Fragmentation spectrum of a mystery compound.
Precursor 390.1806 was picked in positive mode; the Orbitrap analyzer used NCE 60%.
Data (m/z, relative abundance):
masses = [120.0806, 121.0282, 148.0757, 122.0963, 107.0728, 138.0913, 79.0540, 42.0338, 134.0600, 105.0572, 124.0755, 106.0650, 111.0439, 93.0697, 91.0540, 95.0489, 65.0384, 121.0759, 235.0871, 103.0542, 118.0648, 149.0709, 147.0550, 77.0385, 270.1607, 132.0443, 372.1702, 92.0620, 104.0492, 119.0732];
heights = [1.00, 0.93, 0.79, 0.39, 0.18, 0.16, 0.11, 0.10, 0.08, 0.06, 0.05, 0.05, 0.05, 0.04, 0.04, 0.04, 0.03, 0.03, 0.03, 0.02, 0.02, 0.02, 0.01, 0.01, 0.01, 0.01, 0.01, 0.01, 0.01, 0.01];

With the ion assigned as [M+H]+, the free molecule has mass 390.1806 - 1.0073 = 389.1733.
Candidates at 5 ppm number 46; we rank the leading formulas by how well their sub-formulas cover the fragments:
C15H27N5O5S +0.1 ppm, 100%
C13H21F2N9O3 -0.6 ppm, 100%
C23H23N3O3 -1.6 ppm, 99%
Candidate C23H23N3O3 preferred (-1.6 ppm, RDBE 14); candidates such as C15H27N5O5S achieve the same coverage only with more heteroatom kinds.
Fragment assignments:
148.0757 C9H10NO+, loss of C14H14N2O2
122.0963 C8H12N+, loss of C15H12N2O3
121.0282 C7H5O2+, loss of C16H19N3O
120.0806 C8H10N+, loss of C15H14N2O3
107.0728 C7H9N+, loss of C16H15N2O3
79.0540 C6H7+, loss of C17H17N3O3
42.0338 C2H4N+, loss of C21H20N2O3
ID: Cc1ccc(NC(=O)c2cccc(N(C)C)c2)cc1NC(=O)c1ccc(O)cc1  FORMULA: C23H23N3O3
State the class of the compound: Benzenoids > Benzene and substituted derivatives > Anilides
